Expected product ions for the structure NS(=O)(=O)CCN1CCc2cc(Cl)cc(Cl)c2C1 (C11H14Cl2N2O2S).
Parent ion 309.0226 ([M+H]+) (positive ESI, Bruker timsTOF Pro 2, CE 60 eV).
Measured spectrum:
strong (>30%): 178.0426 [C10H9ClN+] 150.0235 [C9H7Cl+] 149.0154 [C9H6Cl+] 120.0113 [C3H6NO2S+] 115.0547 [C9H7+]
medium (5-30%): 214.0188 [C10H10Cl2N+] 172.9924 [C8H7Cl2+] 144.0815 [C10H10N+]
